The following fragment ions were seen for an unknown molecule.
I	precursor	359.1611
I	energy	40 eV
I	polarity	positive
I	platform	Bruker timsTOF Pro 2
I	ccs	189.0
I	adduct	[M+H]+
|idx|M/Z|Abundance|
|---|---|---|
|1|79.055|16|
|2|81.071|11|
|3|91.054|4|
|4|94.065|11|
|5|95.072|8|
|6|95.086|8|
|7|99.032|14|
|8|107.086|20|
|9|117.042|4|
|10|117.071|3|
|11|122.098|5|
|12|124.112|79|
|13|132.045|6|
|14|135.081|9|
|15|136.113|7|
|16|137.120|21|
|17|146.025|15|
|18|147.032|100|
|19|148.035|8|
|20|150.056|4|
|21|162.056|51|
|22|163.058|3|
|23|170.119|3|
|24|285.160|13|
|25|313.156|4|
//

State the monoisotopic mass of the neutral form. 358.1529
Precursor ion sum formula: C19H23N2O5+
Which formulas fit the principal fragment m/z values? 162.056 C9H8NO2+; 147.032 C8H5NO2+; 137.120 C9H15N+; 124.112 C8H14N+; 107.086 C8H11+
What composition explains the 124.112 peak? C8H14N+
Lost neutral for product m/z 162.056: C10H15NO3
Molecular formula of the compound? C19H22N2O5
Rings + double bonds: 10
Which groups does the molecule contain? carboxylic acid, amide, methoxy, nitrile, benzene ring, pyrrolidine
Predicted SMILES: COc1cc(C#N)ccc1OCC(=O)N1C(C(=O)O)CC2CCCCC21
